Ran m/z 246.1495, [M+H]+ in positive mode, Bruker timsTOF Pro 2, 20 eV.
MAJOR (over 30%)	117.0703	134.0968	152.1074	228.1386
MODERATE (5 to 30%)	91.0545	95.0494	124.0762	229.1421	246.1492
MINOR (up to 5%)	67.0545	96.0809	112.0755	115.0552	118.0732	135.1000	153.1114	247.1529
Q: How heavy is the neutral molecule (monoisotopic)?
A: 245.1416
Q: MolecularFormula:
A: C15H19NO2
Q: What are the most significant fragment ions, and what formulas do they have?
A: 228.1386 C15H18NO+; 134.0968 C9H12N+; 117.0703 C9H9+
Q: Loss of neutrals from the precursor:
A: H2O (water) to 228.1386
Q: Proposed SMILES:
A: O=C(NCC(CO)c1ccccc1)C1CC=CC1
